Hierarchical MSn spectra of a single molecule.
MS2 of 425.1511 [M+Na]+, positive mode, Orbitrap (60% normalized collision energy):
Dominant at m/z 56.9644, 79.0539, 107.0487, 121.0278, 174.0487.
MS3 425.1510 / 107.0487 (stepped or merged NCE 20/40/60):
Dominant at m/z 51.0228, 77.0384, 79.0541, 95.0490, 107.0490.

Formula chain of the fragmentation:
C21H26N2NaO4S+, minus C14H19N2NaO3S gives C7H7O+
1. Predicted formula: C21H26N2O4S
2. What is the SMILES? CCCCOc1ccc(C(=O)Nc2cc(N3CCCS3(=O)=O)ccc2C)cc1
